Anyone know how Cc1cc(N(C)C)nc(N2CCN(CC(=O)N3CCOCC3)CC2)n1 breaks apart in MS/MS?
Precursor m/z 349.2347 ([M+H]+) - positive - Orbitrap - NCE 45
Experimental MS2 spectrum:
major (> 30 %) at m/z 179.129 [C9H15N4+].
moderate (5–30 %) at m/z 234.171 [C12H20N5+]; 205.145 [C11H17N4+]; 153.113 [C7H13N4+].
